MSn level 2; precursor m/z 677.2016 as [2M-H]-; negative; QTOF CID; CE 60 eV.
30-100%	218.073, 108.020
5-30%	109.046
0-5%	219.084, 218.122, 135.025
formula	C15H18FN3O3S
smiles	CCS(=O)(=O)CCn1ccc(NC(=O)Cc2cccc(F)c2)n1
